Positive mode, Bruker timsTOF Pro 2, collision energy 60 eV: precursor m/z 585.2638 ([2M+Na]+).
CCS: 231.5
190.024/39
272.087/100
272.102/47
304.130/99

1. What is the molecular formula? C13H19N3O4
2. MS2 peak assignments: 190.024 C8H4N3O3+
3. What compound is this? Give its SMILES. COC1(C(=O)Nc2ccn(CC(=O)O)n2)CCCCC1
